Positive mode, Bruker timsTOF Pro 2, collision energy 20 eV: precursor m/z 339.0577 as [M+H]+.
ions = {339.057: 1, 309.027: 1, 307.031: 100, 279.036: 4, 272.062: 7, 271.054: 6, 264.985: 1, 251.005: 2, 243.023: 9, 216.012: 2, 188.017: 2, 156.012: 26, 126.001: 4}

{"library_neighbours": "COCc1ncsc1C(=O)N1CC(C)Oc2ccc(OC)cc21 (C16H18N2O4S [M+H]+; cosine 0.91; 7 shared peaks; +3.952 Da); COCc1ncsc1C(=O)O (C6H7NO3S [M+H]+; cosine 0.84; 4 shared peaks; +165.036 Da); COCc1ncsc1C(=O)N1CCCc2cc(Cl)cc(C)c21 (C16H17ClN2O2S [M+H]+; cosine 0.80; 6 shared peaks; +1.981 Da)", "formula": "C15H15ClN2O3S", "fragments": "307.031 C14H12ClN2O2S+, 243.023 C12H7N2O2S+, 156.012 C6H6NO2S+", "smiles": "COCc1ncsc1C(=O)N1CC(C)Oc2c(Cl)cccc21"}
